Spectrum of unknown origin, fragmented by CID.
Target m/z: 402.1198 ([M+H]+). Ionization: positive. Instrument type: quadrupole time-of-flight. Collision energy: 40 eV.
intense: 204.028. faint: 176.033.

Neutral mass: 401.1118. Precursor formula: C18H20ClF3N3O2+. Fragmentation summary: 204.028 C8H5F3NO2+. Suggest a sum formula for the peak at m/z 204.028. C8H5F3NO2+. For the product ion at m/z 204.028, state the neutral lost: C10H15ClN2. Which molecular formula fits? C18H19ClF3N3O2. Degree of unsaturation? 9. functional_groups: amide; tertiary amine; benzene ring; pyridine; trifluoromethyl; aryl chloride. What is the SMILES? CN(C)C(CNC(=O)c1ccc(OCC(F)(F)F)nc1)c1ccccc1Cl.
